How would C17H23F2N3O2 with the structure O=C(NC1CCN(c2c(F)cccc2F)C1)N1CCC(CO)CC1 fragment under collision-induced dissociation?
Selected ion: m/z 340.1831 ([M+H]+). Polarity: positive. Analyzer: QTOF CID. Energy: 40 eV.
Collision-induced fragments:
81.070; 237 / 99.081; 127 / 116.108; 270 / 140.032; 200 / 142.087; 338 / 180.063; 140 / 182.078; 999 / 225.084; 497
CCS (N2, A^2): 179.5
